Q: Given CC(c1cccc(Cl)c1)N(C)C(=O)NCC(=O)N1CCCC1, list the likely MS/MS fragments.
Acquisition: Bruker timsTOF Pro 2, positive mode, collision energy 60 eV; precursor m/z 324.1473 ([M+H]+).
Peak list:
{"ms2": [[72.0809,29],[77.0389,33],[84.0810,18],[85.0399,3],[98.0603,5],[101.0355,7],[102.0461,3],[103.0546,100],[112.0760,3],[113.0353,3],[129.1024,4],[139.0312,30],[155.0820,5]]}
